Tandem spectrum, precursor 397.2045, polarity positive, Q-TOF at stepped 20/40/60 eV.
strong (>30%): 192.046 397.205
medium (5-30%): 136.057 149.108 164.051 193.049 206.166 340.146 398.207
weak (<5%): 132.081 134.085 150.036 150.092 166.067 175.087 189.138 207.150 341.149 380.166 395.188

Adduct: [M+H]+
Neutral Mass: 396.1962
Formula: C22H25FN4O2
Smiles: Cc1cc(NC(=O)c2cc3c(cc2F)NC(=O)CC3)cc(N2CCN(C)CC2)c1
